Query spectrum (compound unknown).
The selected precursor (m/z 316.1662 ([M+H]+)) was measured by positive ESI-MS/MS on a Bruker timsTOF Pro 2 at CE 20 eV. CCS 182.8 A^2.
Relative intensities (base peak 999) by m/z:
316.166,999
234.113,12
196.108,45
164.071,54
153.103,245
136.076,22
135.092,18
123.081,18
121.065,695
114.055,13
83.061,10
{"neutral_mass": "315.1583", "precursor_ion": "C17H22N3O3+", "fragments": "164.071 C9H10NO2+, 153.103 C8H13N2O+, 121.065 C8H9O+", "formula": "C17H21N3O3", "rdbe": "9", "groups": "amide; furan; pyrazole", "smiles": "O1CCC(C(=O)NC2CCCc3occc32)C1c1cnn(C)c1"}
